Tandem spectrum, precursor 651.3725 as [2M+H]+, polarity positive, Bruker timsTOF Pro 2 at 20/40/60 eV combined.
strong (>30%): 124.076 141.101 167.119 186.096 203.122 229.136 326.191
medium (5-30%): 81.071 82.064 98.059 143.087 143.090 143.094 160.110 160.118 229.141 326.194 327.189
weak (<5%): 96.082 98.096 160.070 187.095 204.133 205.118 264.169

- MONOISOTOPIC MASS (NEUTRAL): 325.1824
- MolecularFormula: C16H27N3O2S
- Precursor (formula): C32H55N6O4S2+
- Give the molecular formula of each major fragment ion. 229.136 C11H21N2OS+; 203.122 C9H19N2OS+; 186.096 C9H16NOS+; 167.119 C9H15N2O+; 141.101 C7H13N2O+; 124.076 C7H10NO+; 98.059 C5H8NO+; 81.071 C6H9+
- Output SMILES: c1(C(C)NC(=O)NC2CCCC(SCC)C2)c(C)noc1C
